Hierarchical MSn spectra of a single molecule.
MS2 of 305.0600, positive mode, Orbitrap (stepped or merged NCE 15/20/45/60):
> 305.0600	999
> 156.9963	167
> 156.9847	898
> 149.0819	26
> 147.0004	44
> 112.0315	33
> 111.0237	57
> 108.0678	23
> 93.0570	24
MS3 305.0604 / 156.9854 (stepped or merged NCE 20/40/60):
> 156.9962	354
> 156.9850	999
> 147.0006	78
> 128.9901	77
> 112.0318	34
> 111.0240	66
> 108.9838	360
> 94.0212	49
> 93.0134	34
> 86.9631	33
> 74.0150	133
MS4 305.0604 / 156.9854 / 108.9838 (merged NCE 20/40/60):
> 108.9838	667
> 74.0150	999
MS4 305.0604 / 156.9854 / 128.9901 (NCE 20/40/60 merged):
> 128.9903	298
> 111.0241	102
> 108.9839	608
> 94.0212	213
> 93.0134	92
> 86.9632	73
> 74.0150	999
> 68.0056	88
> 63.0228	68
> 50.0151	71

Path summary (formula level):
C14H11ClFN4O+, minus C7H8N4 gives C7H3ClFO+, minus CHFO gives C6H2Cl+
C14H11ClFN4O+, minus C7H8N4 gives C7H3ClFO+, minus CO gives C6H3ClF+
{"adduct": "[M+H]+", "formula": "C14H10ClFN4O", "smiles": "Cc1ccn2c(NC(=O)c3cc(F)ccc3Cl)nnc2c1"}
